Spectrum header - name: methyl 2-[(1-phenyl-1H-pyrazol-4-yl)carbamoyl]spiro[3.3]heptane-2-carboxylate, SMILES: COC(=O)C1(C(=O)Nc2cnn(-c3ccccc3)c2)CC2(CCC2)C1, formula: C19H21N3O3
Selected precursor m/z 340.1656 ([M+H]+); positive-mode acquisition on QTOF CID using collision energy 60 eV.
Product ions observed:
(77.0397 100) | (131.0613 95) | (186.0669 94) | (91.0550 74) | (143.0613 69) | (116.0503 38) | (93.0706 37) | (104.0504 35) | (168.0565 31) | (158.0702 31) | (102.0346 20) | (159.0563 15) | (141.0459 11) | (132.0456 8) | (113.0239 8)
Ion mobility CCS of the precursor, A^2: 190.7
